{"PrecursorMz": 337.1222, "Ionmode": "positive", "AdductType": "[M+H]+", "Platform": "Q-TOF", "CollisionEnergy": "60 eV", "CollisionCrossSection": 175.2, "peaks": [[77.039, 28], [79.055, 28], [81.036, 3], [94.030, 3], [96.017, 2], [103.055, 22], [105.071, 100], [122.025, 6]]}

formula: C16H20N2O4S
smiles: Cc1ccccc1CN(C)C(=O)c1ccc(CNS(C)(=O)=O)o1
